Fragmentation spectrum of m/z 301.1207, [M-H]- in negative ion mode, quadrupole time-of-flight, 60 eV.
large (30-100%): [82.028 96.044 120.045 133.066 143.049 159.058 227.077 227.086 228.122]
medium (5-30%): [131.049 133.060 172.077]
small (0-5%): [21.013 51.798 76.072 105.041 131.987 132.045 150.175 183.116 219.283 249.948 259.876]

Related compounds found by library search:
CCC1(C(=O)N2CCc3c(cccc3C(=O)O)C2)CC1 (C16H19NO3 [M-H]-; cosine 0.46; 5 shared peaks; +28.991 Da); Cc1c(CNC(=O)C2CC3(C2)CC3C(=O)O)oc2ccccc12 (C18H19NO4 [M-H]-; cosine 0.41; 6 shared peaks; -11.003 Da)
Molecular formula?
C16H18N2O4
Can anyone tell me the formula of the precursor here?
C16H17N2O4-
Which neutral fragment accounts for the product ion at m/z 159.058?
C7H10O3
Annotated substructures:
carboxylic acid, amide, lactam, benzene ring, pyrrolidine
Identity:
(2R)-1-[4-(2-oxopyrrolidin-1-yl)benzoyl]pyrrolidine-2-carboxylic acid
Propose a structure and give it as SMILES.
O=C(O)C1CCCN1C(=O)c1ccc(N2CCCC2=O)cc1
